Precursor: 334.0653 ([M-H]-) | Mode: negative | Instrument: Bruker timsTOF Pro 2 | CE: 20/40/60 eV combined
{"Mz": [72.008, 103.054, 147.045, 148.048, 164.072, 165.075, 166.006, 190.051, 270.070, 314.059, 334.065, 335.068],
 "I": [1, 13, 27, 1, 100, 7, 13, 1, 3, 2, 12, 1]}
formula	C17H15ClFNO3
smiles	Fc1cccc(Cl)c1CC(=O)NC(Cc1ccccc1)C(=O)O
name	(2R)-2-[2-(2-chloro-6-fluorophenyl)acetamido]-3-phenylpropanoic acid
